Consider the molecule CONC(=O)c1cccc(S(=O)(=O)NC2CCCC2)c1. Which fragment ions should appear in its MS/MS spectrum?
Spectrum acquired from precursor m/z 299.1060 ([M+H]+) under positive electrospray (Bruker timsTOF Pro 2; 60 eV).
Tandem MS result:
intense: 75.023 [C6H3+] 76.031 [C6H4+] 90.034 [C6H4N+] 104.026 [C7H4O+]
moderate: 65.038 [C5H5+] 74.015 [C6H2+] 77.039 [C6H5+] 80.050 91.042 [C6H5N+] 92.050 [C6H6N+] 92.052 [C3H10NS+] 102.035 [C7H4N+] 103.018 [C7H3O+] 107.013 122.988
faint: 77.041 81.036 105.045 109.028 184.016
